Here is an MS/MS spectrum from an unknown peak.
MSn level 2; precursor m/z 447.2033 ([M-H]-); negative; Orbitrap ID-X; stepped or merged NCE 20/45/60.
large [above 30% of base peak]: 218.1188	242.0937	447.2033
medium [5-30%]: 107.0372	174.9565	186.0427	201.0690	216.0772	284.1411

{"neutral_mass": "448.2111", "precursor_ion": "C25H27N4O4-", "fragments": "242.0937 C13H12N3O2-, 218.1188 C13H16NO2-, 216.0772 C11H10N3O2-, 186.0427 C10H6N2O2-", "formula": "C25H28N4O4", "rdbe": "14", "groups": "amide, methoxy, benzene ring, piperidine", "smiles": "COc1ccc(-n2nc(N3CCCC(C(=O)NCc4cccc(OC)c4)C3)ccc2=O)cc1", "name": "1-[1-(4-METHOXYPHENYL)-6-OXO-1,6-DIHYDROPYRIDAZIN-3-YL]-N-[(3-METHOXYPHENYL)METHYL]PIPERIDINE-3-CARBOXAMIDE"}
